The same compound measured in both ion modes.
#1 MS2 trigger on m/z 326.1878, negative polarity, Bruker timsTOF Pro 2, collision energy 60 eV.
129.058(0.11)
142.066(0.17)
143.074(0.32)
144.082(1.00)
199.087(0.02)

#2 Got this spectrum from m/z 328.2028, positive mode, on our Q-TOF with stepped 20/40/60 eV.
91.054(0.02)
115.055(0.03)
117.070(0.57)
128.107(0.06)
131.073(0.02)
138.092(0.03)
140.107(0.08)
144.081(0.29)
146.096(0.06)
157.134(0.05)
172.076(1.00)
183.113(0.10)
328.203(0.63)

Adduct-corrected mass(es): 327.1951 from 326.1878 as [M-H]-, 327.1955 from 328.2028 as [M+H]+.
{"formula": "C19H25N3O2", "fragments": "from the [M+H]+ precursor, 183.113 C9H15N2O2+; 172.076 C11H10NO+; 146.096 C10H12N+; 144.081 C10H10N+; 140.107 C8H14NO+", "smiles": "Cc1ccc2[nH]c(C(=O)NCC3CN(C4CC4)CCO3)cc2c1C"}
